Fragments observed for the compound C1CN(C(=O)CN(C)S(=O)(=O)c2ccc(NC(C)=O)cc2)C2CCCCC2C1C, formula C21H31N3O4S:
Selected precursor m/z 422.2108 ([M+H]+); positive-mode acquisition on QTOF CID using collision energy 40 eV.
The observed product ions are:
s above 30% of base peak: 198.022 [C8H8NO3S+]
m 5-30%: 108.045, 134.061 [C8H8NO+], 241.065
w below 5%: 81.071 [C6H9+], 95.086 [C7H11+], 150.056, 156.012 [C6H6NO2S+], 162.067
